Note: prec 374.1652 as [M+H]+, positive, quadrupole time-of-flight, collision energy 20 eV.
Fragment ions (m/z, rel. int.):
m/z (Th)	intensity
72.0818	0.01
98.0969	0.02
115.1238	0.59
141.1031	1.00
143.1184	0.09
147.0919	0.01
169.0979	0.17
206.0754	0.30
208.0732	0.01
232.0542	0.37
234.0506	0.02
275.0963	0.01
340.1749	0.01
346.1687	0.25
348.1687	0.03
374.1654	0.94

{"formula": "C18H23N5O2S", "smiles": "Cc1cc(C)cc(-c2nnc(NC(=O)N3CCNC(=O)C3C(C)C)s2)c1"}
